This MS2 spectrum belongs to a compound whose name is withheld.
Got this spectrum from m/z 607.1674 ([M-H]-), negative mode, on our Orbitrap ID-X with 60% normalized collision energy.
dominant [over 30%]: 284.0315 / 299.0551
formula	C28H32O15
np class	Shikimates and Phenylpropanoids > Flavonoids > Flavones
smiles	COc1ccc(-c2cc(=O)c3c(O)cc(OC4OC(CO)C(O)C(O)C4OC4OC(C)C(O)C(O)C4O)cc3o2)cc1O
name	Neodiosmin
main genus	Citrus
